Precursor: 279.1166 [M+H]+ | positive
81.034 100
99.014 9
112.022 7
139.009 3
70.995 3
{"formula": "C14H18N2O2S", "smiles": "c1ccoc1CNC(=O)Cc1nc(CC(C)C)cs1", "instrument": "Bruker timsTOF Pro 2", "collision_energy": "60 eV", "ccs": "168.8"}
